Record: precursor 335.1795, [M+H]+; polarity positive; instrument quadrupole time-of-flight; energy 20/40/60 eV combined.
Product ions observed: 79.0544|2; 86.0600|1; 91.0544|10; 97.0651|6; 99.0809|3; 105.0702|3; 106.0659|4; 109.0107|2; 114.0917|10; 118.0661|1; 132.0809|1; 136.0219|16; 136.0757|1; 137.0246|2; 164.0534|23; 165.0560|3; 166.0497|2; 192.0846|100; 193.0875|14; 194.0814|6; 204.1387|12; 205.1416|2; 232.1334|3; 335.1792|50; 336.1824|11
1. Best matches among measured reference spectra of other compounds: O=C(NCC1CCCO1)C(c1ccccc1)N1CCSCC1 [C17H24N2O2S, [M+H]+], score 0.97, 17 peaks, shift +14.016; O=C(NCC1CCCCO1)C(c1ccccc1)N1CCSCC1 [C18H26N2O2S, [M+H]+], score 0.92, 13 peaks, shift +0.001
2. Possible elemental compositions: C16H20F2N6 (+1.4 ppm), C18H26N2O2S (+2.2 ppm), C13H27ClN6S (+4.7 ppm), C12H26ClF3N4O (-7.5 ppm), C15H28Cl2N4 (+9.3 ppm); 39 CHNOPSFCl formulas within 10 ppm
3. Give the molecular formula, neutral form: C18H26N2O2S
4. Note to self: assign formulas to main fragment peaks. 204.1387 C13H18NO+; 192.0846 C11H14NS+; 164.0534 C9H10NS+
5. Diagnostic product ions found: 91.0544 = benzyl/tropylium
6. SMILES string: CC(NC(=O)C(c1ccccc1)N1CCSCC1)C1CCCO1
7. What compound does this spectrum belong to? N-[1-(oxolan-2-yl)ethyl]-2-phenyl-2-(thiomorpholin-4-yl)acetamide
